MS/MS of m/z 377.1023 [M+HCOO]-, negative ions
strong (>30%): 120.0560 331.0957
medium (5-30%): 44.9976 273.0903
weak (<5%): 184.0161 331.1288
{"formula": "C16H17ClN4O2", "groups": "amide; benzene ring; imidazole; pyrazole; aryl chloride", "smiles": "C(CNC(=O)COc1ccc(Cl)cc1)n1ccn2nc(C)cc12", "instrument": "Orbitrap ID-X", "collision_energy": "15% (normalized)"}
